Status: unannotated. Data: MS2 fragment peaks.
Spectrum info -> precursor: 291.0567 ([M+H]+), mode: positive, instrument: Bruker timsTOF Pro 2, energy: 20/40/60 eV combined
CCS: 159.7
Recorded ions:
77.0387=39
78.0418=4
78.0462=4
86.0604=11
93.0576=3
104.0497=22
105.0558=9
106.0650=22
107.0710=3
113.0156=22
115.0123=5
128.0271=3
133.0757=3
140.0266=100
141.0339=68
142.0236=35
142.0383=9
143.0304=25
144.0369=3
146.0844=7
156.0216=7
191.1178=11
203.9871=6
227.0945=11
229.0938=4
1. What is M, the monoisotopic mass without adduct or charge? 290.0492
2. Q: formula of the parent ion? C11H16ClN2O3S+
3. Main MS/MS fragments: 140.0266 C7H7ClN+, 104.0497 C7H6N+, 77.0387 C6H5+
4. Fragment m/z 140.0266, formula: C7H7ClN+
5. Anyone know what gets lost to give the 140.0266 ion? C4H9NO3S
6. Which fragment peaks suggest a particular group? 77.0387 = phenyl
7. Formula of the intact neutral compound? C11H15ClN2O3S
8. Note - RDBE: 5
9. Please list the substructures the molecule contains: aniline nitrogen, sulfonamide, benzene ring, morpholine, aryl chloride
10. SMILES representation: Cc1ccc(NS(=O)(=O)N2CCOCC2)cc1Cl
11. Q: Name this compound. N-(3-chloro-4-methylphenyl)morpholine-4-sulfonamide
